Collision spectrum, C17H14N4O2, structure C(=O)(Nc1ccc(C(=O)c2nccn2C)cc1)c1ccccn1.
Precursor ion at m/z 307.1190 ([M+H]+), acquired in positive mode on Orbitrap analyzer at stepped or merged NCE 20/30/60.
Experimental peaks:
Intense: 96.0440,121.0280,127.0499,181.0759,225.0658,307.1187 | Moderate: 78.0335,124.0390,146.0232,289.1085 | Faint: 54.0335,105.0443
